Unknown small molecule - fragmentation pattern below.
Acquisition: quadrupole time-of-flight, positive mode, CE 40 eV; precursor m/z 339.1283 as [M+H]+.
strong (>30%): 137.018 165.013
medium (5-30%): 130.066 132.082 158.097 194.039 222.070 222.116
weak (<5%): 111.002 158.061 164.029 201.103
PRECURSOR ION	C18H19N4OS+
FORMULA	C18H18N4OS
SMILES	O=C(Cc1cn2ccsc2n1)NCCCn1ccc2ccccc21
